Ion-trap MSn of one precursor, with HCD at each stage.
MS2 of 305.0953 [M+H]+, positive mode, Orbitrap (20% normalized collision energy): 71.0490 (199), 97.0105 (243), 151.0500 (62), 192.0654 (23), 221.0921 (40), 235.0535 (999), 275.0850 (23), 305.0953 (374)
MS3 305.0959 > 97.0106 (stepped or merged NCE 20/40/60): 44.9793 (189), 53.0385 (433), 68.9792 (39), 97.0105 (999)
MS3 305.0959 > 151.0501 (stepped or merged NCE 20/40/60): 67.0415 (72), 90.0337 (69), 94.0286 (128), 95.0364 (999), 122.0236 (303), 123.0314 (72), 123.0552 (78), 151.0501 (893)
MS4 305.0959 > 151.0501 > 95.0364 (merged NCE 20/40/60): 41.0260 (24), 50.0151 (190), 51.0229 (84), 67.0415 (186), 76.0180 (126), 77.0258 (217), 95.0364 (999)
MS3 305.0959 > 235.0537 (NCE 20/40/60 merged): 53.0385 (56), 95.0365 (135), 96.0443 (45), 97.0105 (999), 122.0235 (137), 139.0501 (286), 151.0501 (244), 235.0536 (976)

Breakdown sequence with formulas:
C15H17N2O3S+ -(C10H12N2O3)-> C5H5S+
C15H17N2O3S+ -(C8H10OS)-> C7H7N2O2+ -(C2H2NO)-> C5H5NO+
C15H17N2O3S+ -(C4H6O)-> C11H11N2O2S+
formula: C15H16N2O3S
smiles: O=C(NCc1cccs1)c1ccnc(OC2CCOC2)c1
